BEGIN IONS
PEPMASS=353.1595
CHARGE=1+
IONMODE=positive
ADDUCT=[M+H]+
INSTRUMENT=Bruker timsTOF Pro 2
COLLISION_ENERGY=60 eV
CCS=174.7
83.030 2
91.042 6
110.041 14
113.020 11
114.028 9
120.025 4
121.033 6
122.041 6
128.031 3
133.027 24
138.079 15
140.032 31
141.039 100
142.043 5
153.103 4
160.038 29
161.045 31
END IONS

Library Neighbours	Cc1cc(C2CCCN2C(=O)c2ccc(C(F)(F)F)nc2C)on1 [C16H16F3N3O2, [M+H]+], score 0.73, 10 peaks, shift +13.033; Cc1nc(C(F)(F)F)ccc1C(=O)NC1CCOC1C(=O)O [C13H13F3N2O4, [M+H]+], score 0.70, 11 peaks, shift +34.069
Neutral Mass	352.1511
Formula	C17H19F3N4O
Precursor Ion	C17H20F3N4O+
Fragments	160.038 C7H5F3N+; 153.103 C8H13N2O+; 138.079 C7H10N2O+; 122.041 C7H5FN+; 120.025 C7H3FN+
Smiles	CC(C)(C)c1nn(Cc2cccnc2C(F)(F)F)c(O)c1CCC#N
